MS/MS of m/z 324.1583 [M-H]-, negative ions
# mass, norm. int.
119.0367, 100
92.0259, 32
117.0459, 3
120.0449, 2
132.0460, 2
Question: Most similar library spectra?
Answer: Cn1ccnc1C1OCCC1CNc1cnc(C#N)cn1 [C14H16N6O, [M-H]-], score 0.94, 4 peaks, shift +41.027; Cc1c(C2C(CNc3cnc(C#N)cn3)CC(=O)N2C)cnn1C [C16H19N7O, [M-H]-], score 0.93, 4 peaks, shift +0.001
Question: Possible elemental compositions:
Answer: C13H28FN3OS2 (-0.6 ppm), C16H19N7O (+1.4 ppm), C8H20F5N7O (+1.9 ppm), C13H23N7OS (-8.9 ppm); 33 CHNOPSFCl formulas within 10 ppm
Question: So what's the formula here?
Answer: C16H19N7O
Question: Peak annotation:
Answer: 119.0367 C5H3N4-; 92.0259 C4H2N3-
Question: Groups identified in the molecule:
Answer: lactam, nitrile, pyrazole
Question: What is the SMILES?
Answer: Cc1c(C2C(CNc3nccnc3C#N)CC(=O)N2C)cnn1C
Question: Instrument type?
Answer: Bruker timsTOF Pro 2
Question: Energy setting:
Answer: 60 eV
Question: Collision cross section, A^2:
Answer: 178.3
